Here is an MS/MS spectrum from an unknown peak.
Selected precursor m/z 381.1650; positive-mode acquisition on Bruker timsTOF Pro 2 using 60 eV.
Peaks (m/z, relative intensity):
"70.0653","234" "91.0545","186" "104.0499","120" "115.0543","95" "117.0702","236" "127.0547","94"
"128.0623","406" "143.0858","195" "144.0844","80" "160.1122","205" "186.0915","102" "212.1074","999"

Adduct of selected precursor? [M+H]+
What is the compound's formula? C19H25FN2O3S
Assigned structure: CC(C)c1oc(C2CCCN2S(=O)(=O)CCCF)nc1-c1ccccc1
What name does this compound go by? 2-[1-(3-fluoropropanesulfonyl)pyrrolidin-2-yl]-4-phenyl-5-(propan-2-yl)-1,3-oxazole
